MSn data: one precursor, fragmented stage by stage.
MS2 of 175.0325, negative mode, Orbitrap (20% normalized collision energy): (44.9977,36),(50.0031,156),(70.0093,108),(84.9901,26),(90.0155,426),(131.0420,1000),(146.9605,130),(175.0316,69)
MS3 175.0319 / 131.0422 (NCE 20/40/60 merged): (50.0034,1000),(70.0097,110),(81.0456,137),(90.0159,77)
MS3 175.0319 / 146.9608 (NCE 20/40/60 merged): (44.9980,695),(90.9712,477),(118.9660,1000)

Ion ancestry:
C6H5F2N2O2-, minus CO2 gives C5H5F2N2-
Ion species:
[M-H]-
Assigned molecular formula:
C6H6F2N2O2
Write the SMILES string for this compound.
Cc1cc(C(=O)O)n(C(F)F)n1
